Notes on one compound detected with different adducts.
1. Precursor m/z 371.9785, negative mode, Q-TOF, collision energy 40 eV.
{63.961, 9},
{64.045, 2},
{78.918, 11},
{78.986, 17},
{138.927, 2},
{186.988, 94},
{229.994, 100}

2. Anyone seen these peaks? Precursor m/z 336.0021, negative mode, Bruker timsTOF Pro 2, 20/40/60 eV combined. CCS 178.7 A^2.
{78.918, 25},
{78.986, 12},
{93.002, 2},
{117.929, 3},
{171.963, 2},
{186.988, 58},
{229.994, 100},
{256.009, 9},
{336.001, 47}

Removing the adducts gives 337.0091 from 371.9785 as [M+Cl]-, 337.0094 from 336.0021 as [M-H]-.
Formula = C10H16BrN3O3S
Fragments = from the [M-H]- precursor, 256.009 C9H11BrN3O-; 229.994 C7H9BrN3O-; 186.988 C6H8BrN2-; 78.986 CH3O2S-; 78.918 Br-
Smiles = CC(C)c1n[nH]c(C(=O)NCCS(C)(=O)=O)c1Br
